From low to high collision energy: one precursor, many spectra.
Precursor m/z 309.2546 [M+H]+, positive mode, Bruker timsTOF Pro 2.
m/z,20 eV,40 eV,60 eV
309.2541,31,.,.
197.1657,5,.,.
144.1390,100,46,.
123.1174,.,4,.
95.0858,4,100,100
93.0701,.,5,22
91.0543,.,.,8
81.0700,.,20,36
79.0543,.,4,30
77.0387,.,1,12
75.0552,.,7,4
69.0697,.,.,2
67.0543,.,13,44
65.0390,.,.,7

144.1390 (C8H18NO+) rules the low-energy spectrum, and 95.0858 (C7H11+) rules the high-energy one.
fragments	144.1390 C8H18NO+, 95.0858 C7H11+, 93.0701 C7H9+, 81.0700 C6H9+, 79.0543 C6H7+, 77.0387 C6H5+, 67.0543 C5H7+
formula	C18H32N2O2
smiles	CN(C(=O)NC1CCCC(C2CC2)C1)C1CCC(CO)CC1
